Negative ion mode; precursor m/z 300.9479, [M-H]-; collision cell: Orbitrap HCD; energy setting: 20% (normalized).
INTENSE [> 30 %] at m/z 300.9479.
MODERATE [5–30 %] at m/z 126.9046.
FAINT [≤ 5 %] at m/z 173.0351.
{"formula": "C9H7IN2O2", "name": "Methyl 3-iodo-1H-indazole-4-carboxylate", "smiles": "COC(=O)c1cccc2n[nH]c(I)c12"}
